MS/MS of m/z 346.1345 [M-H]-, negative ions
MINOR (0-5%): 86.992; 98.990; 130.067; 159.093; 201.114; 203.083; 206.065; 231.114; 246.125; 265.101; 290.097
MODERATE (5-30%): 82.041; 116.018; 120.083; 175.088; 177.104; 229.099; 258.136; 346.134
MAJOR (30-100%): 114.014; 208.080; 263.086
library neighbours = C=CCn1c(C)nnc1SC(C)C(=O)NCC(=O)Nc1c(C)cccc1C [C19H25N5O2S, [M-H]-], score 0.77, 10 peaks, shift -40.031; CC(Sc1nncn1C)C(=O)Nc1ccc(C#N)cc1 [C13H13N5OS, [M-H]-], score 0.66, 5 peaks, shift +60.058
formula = C16H21N5O2S
fragments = 263.086 C13H15N2O2S-; 177.104 C10H13N2O-; 120.083 C8H10N-; 114.014 C3H4N3S-; 82.041 C3H4N3-
smiles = Cc1cccc(C)c1NC(=O)CNC(=O)C(C)Sc1nncn1C
instrument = Bruker timsTOF Pro 2
collision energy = 20/40/60 eV combined
ccs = 181.1
